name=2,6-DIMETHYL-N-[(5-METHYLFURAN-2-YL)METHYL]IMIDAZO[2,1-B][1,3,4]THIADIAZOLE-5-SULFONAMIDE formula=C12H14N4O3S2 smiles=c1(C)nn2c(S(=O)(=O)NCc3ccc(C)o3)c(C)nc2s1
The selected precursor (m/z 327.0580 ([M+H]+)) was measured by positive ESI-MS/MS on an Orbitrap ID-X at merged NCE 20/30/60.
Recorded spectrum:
- s (over 30%): 233.016
- m (5 to 30%): 69.045	128.028	95.049	327.058	111.001	42.034	83.990
- w (up to 5%): 153.036	59.990	63.985
